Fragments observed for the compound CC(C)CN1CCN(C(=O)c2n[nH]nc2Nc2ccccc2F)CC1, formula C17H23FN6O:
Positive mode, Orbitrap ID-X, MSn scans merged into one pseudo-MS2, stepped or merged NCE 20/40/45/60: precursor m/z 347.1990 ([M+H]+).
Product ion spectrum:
57.070:8[C4H9+] 75.023:12[C6H3+] 87.092:6[C4H11N2+] 100.112:5[C6H14N+] 122.040:6 143.154:9[C8H19N2+] 149.051:22 150.035:15 177.046:19 179.062:9 205.052:22[C9H6FN4O+] 236.151:8[C11H18N5O+] 248.094:43[C11H11FN5O+] 274.110:5[C13H13FN5O+] 304.157:13[C15H19FN5O+] 347.199:100[C17H24FN6O+]
